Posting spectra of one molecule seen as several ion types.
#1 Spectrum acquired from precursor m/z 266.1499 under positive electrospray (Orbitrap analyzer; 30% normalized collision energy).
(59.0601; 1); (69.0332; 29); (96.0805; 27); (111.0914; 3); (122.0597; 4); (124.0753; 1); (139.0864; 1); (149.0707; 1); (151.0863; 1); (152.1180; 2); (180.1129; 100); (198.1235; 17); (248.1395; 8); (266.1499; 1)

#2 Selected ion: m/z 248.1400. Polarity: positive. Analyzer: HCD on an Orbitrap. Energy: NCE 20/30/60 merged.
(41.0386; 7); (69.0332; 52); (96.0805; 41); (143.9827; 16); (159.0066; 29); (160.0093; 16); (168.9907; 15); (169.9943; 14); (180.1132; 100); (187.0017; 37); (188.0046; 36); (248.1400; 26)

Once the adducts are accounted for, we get 265.1426 from 266.1499 as [M+H]+, 265.1433 from 248.1400 as [M+H-H2O]+.
1. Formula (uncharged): C13H19N3O3
2. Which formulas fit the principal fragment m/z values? from the [M+H-H2O]+ precursor, 180.1132 C9H14N3O+; 96.0805 C6H10N+; 69.0332 C4H5O+; 41.0386 C3H5+
3. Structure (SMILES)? Cc1noc(CC2(O)CCCN(C(=O)C3CC3)C2)n1
